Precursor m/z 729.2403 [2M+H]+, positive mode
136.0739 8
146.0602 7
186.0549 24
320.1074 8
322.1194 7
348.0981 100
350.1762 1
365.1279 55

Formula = C19H16N4O4
Fragments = 348.0981 C19H14N3O4+, 322.1194 C18H16N3O3+, 186.0549 C11H8NO2+, 146.0602 C9H8NO+
Smiles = c1(C(=O)Nc2cccc(NC(N)=O)c2)cc(-c2ccc3c(c2)CCO3)no1
Instrument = Bruker timsTOF Pro 2
Collision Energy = 40 eV
Ccs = 268.8
